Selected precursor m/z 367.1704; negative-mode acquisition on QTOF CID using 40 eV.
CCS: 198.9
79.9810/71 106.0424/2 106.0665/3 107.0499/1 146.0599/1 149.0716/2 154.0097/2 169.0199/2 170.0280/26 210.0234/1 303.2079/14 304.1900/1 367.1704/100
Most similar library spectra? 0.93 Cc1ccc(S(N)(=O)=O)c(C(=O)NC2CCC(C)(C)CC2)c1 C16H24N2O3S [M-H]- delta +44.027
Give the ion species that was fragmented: [M-H]-
Determine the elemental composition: C18H28N2O4S
Fragment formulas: 170.0280 C7H8NO2S-, 106.0665 C7H8N-, 79.9810 H2NO2S-
Which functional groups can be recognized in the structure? amide, sulfonamide, benzene ring
Library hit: N-[(2-tert-butyloxan-3-yl)methyl]-4-methyl-3-sulfamoylbenzamide
Please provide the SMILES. Cc1ccc(C(=O)NCC2CCCOC2C(C)(C)C)cc1S(N)(=O)=O
